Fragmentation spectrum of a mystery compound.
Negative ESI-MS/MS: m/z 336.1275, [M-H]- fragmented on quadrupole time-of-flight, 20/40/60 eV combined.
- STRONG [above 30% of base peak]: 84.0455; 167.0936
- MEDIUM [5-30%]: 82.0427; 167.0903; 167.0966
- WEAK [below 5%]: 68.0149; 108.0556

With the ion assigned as [M-H]-, the free molecule has mass 336.1275 + 1.0073 = 337.1348.
51 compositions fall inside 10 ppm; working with C15H17F2N5O2 (-0.8 ppm; RDBE 9).
Identify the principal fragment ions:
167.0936 C7H11N4O-, loss of C8H5F2NO
108.0556 C5H6N3-, loss of C10H10F2N2O2
84.0455 C4H6NO-, loss of C11H10F2N4O
Each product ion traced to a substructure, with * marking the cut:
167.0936 *N1CCOC(c2nncn2C)C1
108.0556 *CC(*)c1nncn1C
84.0455 *C1CN(*)CCO1
Confirmed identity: N-[(2,5-difluorophenyl)methyl]-2-(4-methyl-4H-1,2,4-triazol-3-yl)morpholine-4-carboxamide, C15H17F2N5O2, Cn1cnnc1C1CN(C(=O)NCc2cc(F)ccc2F)CCO1
